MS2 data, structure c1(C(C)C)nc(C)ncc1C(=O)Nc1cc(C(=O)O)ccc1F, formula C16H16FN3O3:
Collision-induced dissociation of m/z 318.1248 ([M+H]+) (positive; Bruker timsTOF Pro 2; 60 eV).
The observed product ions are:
large, > 30 %:
166.030 [C8H5FNO2+] 121.076 [C7H9N2+] 94.066 [C6H8N+] 80.050 77.039 [C6H5+]
medium, 5–30 %:
154.030 [C7H5FNO2+] 145.077 122.061 108.025 [C6H3FN+] 106.029 96.082 83.030
